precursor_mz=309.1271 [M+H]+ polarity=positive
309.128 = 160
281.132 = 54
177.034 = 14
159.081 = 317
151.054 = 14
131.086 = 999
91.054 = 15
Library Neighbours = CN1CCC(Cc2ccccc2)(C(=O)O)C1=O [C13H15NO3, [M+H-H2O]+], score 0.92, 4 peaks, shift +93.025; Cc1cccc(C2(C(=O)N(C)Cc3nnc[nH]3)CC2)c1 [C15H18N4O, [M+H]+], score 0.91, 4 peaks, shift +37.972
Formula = C15H20N2O3S
Neutral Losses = CO (carbon monoxide) to 281.132
Smiles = Cc1cccc(C2(C(=O)N3CCC(S(N)(=O)=O)C3)CC2)c1
Instrument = Bruker timsTOF Pro 2
Collision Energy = 20 eV
Ccs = 170.7
